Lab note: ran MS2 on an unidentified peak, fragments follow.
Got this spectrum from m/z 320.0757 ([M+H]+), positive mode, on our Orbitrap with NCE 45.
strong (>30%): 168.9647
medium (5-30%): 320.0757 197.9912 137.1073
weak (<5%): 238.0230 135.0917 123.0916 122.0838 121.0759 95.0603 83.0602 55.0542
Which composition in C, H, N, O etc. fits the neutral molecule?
C15H18BrN3
Structure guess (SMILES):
Cc1cnn(CC2CN(Cc3cccc(Br)c3)C2)c1
Can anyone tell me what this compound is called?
1-({1-[(3-bromophenyl)methyl]azetidin-3-yl}methyl)-4-methyl-1H-pyrazole
